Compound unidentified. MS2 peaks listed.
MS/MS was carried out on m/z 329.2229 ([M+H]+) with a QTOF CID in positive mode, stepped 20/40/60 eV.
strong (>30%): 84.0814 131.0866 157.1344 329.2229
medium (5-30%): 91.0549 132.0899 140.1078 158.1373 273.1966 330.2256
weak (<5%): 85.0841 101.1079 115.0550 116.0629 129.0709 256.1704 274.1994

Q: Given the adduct [M+H]+, what is the neutral mass? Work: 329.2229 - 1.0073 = 328.2156 Da.
10 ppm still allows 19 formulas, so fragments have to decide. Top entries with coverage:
C13H28N8S -0.4 ppm, 84%
C20H28N2O2 +1.7 ppm, 93%
C13H25FN8O +6.4 ppm, 91%
C16H24N8 +9.8 ppm, 91%
Equal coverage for C20H28N2O2 and C16H24N8 in the MS/MS; the formula we report is C20H28N2O2 (+1.7 ppm, RDBE 8).
Fragments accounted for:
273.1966 C17H25N2O+, loss of C3H4O
157.1344 C8H17N2O+, loss of C12H12O
131.0866 C10H11+, loss of C10H18N2O2
91.0549 C7H7+, loss of C13H22N2O2; benzyl/tropylium
84.0814 C5H10N+, loss of C15H19NO2; tetrahydropyridinium (piperidine type)
Fragment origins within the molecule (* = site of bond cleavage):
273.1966 *NC1CCCN(C(=O)CC2CCCc3ccccc32)C1
157.1344 *N1CCCC(NC(=O)CC)C1
131.0866 *C1CCCc2ccccc21
91.0549 *Cc1ccccc1*
The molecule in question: N-{1-[2-(1,2,3,4-tetrahydronaphthalen-1-yl)acetyl]piperidin-3-yl}propanamide (C20H28N2O2), SMILES CCC(=O)NC1CCCN(C(=O)CC2CCCc3ccccc32)C1.
